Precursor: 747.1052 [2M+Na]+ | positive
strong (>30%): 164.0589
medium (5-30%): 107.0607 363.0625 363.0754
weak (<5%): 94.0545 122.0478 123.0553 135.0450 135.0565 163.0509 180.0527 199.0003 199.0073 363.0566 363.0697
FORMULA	C16H14N2O6S
RDBE	11
SMILES	O=C1COc2ccc(NS(=O)(=O)c3ccc4c(c3)OCCO4)cc2N1
NAME	N-(3-oxo-3,4-dihydro-2H-1,4-benzoxazin-6-yl)-2,3-dihydro-1,4-benzodioxine-6-sulfonamide
INSTRUMENT	Bruker timsTOF Pro 2
COLLISION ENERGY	60 eV
